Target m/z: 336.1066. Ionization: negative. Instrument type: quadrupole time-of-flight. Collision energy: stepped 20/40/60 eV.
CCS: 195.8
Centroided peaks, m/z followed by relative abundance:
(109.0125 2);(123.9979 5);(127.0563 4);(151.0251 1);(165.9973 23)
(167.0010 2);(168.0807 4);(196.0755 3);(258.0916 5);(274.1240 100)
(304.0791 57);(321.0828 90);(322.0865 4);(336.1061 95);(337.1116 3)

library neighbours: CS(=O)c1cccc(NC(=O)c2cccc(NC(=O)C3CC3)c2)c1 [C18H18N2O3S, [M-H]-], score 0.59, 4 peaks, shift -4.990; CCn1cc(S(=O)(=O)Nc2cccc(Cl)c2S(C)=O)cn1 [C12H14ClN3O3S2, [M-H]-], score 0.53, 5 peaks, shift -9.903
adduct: [M-H]-
formula: C20H19NO2S
fragments: 321.0828 C19H15NO2S-, 304.0791 C19H14NOS-, 274.1240 C19H16NO-
smiles: c12ccccc1ccc(C(C)NC(=O)c1ccccc1S(C)=O)c2
name: 2-methanesulfinyl-N-[1-(naphthalen-2-yl)ethyl]benzamide
